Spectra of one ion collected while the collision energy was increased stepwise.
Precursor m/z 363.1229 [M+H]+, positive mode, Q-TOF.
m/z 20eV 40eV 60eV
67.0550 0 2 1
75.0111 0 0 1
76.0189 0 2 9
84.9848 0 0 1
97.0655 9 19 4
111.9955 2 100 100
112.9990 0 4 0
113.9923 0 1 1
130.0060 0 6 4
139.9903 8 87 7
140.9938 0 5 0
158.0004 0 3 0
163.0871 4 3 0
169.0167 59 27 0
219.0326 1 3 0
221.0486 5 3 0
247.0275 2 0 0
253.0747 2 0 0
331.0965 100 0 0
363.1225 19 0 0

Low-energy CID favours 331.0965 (C16H16ClN4O2+), whereas high-energy CID favours 111.9955 (C5H3ClN+).
1. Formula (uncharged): C17H19ClN4O3
2. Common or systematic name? 5-chloro-2-[4-(3-cyclopropyl-1,2,4-oxadiazol-5-yl)-4-methoxypiperidine-1-carbonyl]pyridine
3. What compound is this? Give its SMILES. COC1(c2nc(C3CC3)no2)CCN(C(=O)c2ccc(Cl)cn2)CC1
